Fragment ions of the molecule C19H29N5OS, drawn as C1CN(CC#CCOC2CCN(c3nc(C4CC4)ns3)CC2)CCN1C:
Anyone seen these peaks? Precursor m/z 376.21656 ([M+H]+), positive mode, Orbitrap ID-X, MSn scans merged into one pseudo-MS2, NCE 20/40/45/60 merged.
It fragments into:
376.21586 100 C19H30N5OS+
208.09017 46 C10H14N3S+
70.06489 37 C4H8N+
154.04310 25 C6H8N3S+
113.10700 18 C6H13N2+
59.99018 17
42.03380 15 C2H4N+
68.04936 12 C4H6N+
